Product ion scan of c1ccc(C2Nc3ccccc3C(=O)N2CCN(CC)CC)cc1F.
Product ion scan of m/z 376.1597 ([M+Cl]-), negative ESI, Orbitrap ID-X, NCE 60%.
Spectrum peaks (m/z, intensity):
41.998   22 <CNO->
123.092   35
143.060   100
